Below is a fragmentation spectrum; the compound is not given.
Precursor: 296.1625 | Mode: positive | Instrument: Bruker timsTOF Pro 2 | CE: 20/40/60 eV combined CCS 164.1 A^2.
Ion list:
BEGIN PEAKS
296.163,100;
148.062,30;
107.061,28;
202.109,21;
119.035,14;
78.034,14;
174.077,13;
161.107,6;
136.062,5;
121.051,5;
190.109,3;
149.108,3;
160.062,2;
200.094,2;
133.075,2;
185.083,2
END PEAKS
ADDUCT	[M+H]+
PRECURSOR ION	C15H18N7+
FORMULA	C15H17N7
RDBE	11
SMILES	c1nc2ncnc(N3CCC(CNc4ccccn4)C3)c2[nH]1
